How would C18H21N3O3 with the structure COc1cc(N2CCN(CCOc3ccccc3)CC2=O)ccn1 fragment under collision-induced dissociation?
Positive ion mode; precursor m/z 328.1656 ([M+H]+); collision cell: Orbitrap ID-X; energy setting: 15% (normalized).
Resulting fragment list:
mass;intensity;Annotation
300.1708;1.000;C17H22N3O2+
328.1654;0.885;C18H22N3O3+
163.0866;0.170;C9H11N2O+
206.1288;0.110;C11H16N3O+
182.1288;0.065;C9H16N3O+
165.1023;0.029;C9H13N2O+
151.0866;0.026;C8H11N2O+
234.1242;0.021;C12H16N3O2+
